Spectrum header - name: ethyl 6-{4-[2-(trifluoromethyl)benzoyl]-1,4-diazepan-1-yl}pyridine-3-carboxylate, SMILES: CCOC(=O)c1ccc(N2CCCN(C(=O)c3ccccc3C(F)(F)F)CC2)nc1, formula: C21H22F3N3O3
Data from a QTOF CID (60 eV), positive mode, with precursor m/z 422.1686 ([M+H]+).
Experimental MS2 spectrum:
<peaks>
173.022 | 1.000 [C8H4F3O+],
145.026 | 0.627 [C7H4F3+],
177.067 | 0.038,
151.051 | 0.028,
182.042 | 0.027,
130.029 | 0.026 [C8H4NO+],
205.098 | 0.023 [C11H13N2O2+],
179.082 | 0.020
</peaks>
Ion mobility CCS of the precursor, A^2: 188.9
